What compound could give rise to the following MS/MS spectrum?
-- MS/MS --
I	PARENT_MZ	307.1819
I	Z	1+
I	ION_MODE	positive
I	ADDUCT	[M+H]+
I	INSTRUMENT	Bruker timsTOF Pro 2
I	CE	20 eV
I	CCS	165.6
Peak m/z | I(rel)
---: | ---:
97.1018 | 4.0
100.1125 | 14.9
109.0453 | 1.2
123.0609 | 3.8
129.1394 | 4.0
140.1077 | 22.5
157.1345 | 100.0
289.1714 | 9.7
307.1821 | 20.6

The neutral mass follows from [M+H]+ as 307.1819 - 1.0073 = 306.1746 Da.
Searched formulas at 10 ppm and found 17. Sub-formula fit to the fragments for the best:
C17H23FN2O2 +0.9 ppm, 100%
C20H22N2O +4.6 ppm, 97%
C9H22N8O4 -5.8 ppm, 91%
C10H20F2N8O +5.9 ppm, 100%
C12H26N4O3S +6.7 ppm, 97%
Candidates C17H23FN2O2 and C10H20F2N8O explain the spectrum equally; C17H23FN2O2 is correct (+0.9 ppm, RDBE 7).
Breaking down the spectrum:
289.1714 C17H22FN2O+, loss of water (H2O)
157.1345 C8H17N2O+, loss of C9H7FO
140.1077 C8H14NO+, loss of C9H10FNO
129.1394 C7H17N2+, loss of C10H7FO2
123.0609 C8H8F+, loss of C9H16N2O2
100.1125 C6H14N+, loss of C11H10FNO2
97.1018 C7H13+, loss of C10H11FN2O2
Proposed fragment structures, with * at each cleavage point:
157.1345 *NC1C(=O)NCC1(CC)CC
140.1077 *C1C(=O)NCC1(CC)CC
123.0609 *CCc1ccc(F)cc1
100.1125 *NCC(*)(CC)CC
Assigned: N-(4,4-diethyl-2-oxopyrrolidin-3-yl)-3-(4-fluorophenyl)propanamide / C17H23FN2O2 / c1cc(F)ccc1CCC(=O)NC1C(=O)NCC1(CC)CC
Without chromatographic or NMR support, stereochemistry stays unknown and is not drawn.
